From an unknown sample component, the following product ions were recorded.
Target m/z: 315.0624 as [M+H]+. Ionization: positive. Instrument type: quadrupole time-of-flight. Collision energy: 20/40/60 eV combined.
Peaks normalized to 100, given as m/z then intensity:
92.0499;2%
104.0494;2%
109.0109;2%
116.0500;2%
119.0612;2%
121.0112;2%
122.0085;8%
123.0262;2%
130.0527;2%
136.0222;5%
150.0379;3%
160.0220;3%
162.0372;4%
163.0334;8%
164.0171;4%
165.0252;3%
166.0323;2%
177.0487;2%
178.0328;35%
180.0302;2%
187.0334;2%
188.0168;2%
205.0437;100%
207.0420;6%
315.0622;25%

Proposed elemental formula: C16H14N2OS2
Please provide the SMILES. C(Sc1ccccc1)c1nc2sc3c(c2c(=O)[nH]1)CCC3
